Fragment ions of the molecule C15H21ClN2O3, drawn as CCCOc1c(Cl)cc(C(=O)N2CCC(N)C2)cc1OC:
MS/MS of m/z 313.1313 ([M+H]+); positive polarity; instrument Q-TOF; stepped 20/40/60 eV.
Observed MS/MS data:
79.019 2
85.993 3
94.042 2
99.001 2
113.988 3
129.011 8
141.982 7
157.006 16
185.001 100
227.048 57
313.133 20
